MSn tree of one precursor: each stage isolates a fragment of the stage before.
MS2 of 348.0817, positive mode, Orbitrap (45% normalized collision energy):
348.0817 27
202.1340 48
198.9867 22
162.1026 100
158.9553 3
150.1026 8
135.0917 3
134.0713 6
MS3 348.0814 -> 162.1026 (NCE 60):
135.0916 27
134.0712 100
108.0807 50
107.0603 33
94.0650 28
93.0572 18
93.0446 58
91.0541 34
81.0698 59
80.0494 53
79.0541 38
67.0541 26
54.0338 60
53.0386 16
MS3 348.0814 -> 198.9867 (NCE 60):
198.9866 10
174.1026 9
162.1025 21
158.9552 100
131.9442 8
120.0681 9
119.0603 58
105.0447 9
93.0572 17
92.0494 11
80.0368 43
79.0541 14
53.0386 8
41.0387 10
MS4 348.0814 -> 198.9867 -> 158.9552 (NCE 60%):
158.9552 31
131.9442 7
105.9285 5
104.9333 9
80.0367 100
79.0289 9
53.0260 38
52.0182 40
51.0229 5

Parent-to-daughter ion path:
C15H19BrN5+ -(C6H7BrN2)-> C9H12N3+
C15H19BrN5+ -(C8H11N3)-> C7H8BrN2+ -(C3H4)-> C4H4BrN2+
{"adduct": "[M+H]+", "formula": "C15H18BrN5", "smiles": "Brc1cnn(CC2CN(c3ncnc4c3CCCC4)C2)c1"}
